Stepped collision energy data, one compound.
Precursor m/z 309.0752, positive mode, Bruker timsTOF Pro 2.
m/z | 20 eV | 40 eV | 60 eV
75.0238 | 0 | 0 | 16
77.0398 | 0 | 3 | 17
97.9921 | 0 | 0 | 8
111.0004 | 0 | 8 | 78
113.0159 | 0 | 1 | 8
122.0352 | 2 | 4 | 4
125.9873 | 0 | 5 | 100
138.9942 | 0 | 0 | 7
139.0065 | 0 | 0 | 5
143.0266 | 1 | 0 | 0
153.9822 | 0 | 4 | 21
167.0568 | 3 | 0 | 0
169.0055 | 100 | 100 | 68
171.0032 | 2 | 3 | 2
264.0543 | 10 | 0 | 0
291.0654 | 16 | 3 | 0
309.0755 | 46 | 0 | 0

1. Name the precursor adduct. [M+H]+
2. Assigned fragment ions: 291.0654 C13H12ClN4O2+, 264.0543 C12H11ClN3O2+, 169.0055 C8H6ClO2+, 111.0004 C6H4Cl+, 77.0398 C6H5+, 75.0238 C6H3+
3. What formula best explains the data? C13H13ClN4O3
4. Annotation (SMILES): COc1cc(Cl)ccc1C(=O)Nc1ccn(CC(N)=O)n1
